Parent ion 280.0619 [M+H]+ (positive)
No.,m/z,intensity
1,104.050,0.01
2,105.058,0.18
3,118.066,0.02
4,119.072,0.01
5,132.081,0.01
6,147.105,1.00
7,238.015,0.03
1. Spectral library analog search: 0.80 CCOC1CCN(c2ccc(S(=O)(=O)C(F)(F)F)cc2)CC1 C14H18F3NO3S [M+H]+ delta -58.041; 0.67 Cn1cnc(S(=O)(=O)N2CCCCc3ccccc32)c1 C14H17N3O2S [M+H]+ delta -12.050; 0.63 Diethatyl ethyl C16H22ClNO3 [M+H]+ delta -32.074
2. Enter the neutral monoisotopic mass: 279.0541
3. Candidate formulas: C13H10FNO5 (+1.2 ppm), C11H12F3NO2S (+1.9 ppm), C10H11F2NO6 (-2.9 ppm), C7H11FN5O4P (+4.9 ppm), C7H15ClFNO7 (+9.0 ppm); 34 CHNOPSFCl formulas within 10 ppm
4. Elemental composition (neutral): C11H12F3NO2S
5. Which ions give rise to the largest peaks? 238.015 C8H7F3NO2S+, 147.105 C10H13N+, 105.058 C7H7N+
6. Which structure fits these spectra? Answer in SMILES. O=S(=O)(c1ccc(N2CCCC2)cc1)C(F)(F)F
7. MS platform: Bruker timsTOF Pro 2
8. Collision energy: 40 eV
9. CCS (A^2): 160.5
